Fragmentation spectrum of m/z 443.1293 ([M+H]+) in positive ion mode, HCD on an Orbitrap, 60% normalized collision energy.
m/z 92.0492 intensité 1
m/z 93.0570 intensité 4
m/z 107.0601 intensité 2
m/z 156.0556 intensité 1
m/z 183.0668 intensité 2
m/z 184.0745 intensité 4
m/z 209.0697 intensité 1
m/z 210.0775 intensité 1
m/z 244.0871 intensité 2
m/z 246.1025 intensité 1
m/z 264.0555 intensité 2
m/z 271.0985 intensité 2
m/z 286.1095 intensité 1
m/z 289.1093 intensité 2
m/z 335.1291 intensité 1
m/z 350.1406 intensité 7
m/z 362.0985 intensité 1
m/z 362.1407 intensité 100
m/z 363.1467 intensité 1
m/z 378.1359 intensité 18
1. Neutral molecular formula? C23H18N6O2S
2. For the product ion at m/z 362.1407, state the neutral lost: H3NO2S
3. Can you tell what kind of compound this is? Organoheterocyclic compounds > Diazines > Pyrimidines and pyrimidine derivatives
4. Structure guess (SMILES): S(N)(=O)(=O)c1ccc(Nc2nc(-c3cccc(-c4ccccc4)c3)c3[nH]cnc3n2)cc1
5. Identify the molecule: CDK2 inhibitor 73
